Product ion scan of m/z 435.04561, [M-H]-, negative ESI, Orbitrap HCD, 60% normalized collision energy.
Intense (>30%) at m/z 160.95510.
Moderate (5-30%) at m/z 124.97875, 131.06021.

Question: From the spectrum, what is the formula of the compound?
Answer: C19H18Cl2N4O2S
Question: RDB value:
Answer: 12
Question: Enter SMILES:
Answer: CSc1nnc(CNC(=O)COc2ccc(Cl)cc2Cl)n1-c1cccc(C)c1
